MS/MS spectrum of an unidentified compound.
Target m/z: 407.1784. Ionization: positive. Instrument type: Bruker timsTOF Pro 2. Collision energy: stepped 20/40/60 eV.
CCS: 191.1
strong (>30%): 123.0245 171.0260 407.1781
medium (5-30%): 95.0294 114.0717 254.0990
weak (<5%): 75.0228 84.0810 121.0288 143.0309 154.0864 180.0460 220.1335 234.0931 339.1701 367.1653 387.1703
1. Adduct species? [M+H]+
2. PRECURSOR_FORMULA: C21H25F2N2O4+
3. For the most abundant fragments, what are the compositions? 254.0990 C13H14F2NO2+; 171.0260 C8H5F2O2+; 123.0245 C7H4FO+; 121.0288 C7H5O2+; 95.0294 C6H4F+
4. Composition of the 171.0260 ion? C8H5F2O2+
5. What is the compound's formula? C21H24F2N2O4
6. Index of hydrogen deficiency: 10
7. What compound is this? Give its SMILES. c1(OC)cc(NC2CCCN(C(=O)c3ccccc3OC(F)F)C2)cc(OC)c1
